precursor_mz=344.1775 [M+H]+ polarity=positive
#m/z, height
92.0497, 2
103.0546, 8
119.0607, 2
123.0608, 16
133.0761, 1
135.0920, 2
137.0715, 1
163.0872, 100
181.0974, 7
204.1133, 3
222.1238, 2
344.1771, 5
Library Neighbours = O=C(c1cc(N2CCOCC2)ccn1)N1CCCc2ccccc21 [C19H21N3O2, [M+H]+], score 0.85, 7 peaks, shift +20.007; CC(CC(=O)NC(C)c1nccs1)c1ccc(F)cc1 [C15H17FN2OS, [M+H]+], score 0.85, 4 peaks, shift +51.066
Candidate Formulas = C19H22FN3O2 (+1.8 ppm), C9H23F2N9OS (-3.5 ppm), C18H27ClFNO2 (-3.5 ppm), C14H31ClNO4P (+6.7 ppm); 44 CHNOPSFCl formulas within 10 ppm
Formula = C19H22FN3O2
Precursor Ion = C19H23FN3O2+
Fragments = 163.0872 C9H11N2O+, 123.0608 C8H8F+, 103.0546 C8H7+
Rdbe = 10
Groups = amide; benzene ring; pyridine; morpholine; aryl fluoride
Smiles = CN(CCc1ccc(F)cc1)C(=O)c1cc(N2CCOCC2)ccn1
Instrument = Bruker timsTOF Pro 2
Collision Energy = 40 eV
Ccs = 179.5
